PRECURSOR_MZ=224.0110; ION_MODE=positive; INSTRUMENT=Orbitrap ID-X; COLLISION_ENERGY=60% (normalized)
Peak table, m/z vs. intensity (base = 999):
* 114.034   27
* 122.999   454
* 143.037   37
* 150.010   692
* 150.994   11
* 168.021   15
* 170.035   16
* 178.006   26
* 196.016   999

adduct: [M+H]+
formula: C10H6ClNO3
groups: carboxylic acid, benzene ring, pyridine, aryl chloride
name: 7-Chlorokynurenic acid
smiles: O=C(O)c1cc(=O)c2ccc(Cl)cc2[nH]1
